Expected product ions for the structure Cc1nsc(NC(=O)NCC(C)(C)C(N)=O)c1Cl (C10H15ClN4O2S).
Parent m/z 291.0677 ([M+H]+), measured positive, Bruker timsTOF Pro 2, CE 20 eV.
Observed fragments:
Intense (above 30% of base peak): m/z 174.973 [C5H4ClN2OS+], 117.103 [C5H13N2O+], 100.076 [C5H10NO+]
Moderate (5-30%): m/z 291.068 [C10H16ClN4O2S+], 274.042 [C10H13ClN3O2S+], 148.994 [C4H6ClN2S+]
CCS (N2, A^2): 163.0
